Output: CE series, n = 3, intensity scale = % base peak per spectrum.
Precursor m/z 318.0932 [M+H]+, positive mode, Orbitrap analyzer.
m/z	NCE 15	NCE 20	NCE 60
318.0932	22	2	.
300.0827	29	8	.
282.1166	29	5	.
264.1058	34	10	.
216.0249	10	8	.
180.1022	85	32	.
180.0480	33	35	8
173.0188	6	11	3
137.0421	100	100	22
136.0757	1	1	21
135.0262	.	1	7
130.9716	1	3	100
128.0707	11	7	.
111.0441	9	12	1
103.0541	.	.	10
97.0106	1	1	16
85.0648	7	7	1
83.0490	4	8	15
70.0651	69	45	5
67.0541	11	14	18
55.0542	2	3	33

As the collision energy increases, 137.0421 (C8H9S+) gives way to 130.9716 (C5H4ClS+) as the dominant ion.
1. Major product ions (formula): 300.0827 C14H19ClNO2S+, 282.1166 C14H20NO3S+, 264.1058 C14H18NO2S+, 216.0249 C9H11ClNOS+, 180.1022 C10H14NO2+, 180.0480 C9H10NOS+, 173.0188 C8H10ClS+, 137.0421 C8H9S+
2. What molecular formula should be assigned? C14H20ClNO3S
3. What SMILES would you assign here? O=C(NCCCCc1ccc(Cl)s1)C(O)C1(O)CCC1
